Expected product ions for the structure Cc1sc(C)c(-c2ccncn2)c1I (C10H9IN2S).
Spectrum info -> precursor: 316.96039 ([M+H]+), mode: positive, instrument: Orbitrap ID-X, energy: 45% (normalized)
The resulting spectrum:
131.06024	4
132.06802	2
136.03403	2
145.07584	2
156.06798	3
157.07580	13
162.03701	4
163.04492	7
175.03234	34
189.04788	100
190.05572	22
316.96026	11
